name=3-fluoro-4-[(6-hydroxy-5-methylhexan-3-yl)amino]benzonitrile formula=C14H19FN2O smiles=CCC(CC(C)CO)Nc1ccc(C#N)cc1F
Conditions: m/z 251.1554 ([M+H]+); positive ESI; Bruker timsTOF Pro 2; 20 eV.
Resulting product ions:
ProductMz	intensity
177.0818	16
137.0538	26
115.1111	15
97.1012	100
73.0636	7
69.0717	11
Collision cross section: 160.0
